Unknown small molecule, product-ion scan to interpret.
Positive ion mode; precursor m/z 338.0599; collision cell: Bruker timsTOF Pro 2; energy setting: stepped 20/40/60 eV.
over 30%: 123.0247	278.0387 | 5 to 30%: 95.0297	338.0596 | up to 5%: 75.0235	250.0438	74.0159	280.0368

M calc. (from [M+H]+): 338.0599 - 1.0073 = 337.0526 Da
Accurate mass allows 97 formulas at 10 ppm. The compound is C16H13ClFNO4 (+2.7 ppm, 10 rings plus double bonds).
Explained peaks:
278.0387 C14H10ClFNO2+, loss of C2H4O2
123.0247 C7H4FO+, loss of C9H10ClNO3
95.0297 C6H4F+, loss of C10H10ClNO4
75.0235 C6H3+, loss of C10H11ClFNO4
The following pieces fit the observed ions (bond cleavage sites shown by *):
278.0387 *COc1ccc(NC(=O)c2ccccc2F)cc1Cl
123.0247 *C(=O)c1ccccc1F
95.0297 *c1ccccc1F
75.0235 *c1ccccc1*
Everything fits COC(=O)COc1ccc(NC(=O)c2ccccc2F)cc1Cl, a C16H13ClFNO4 molecule.
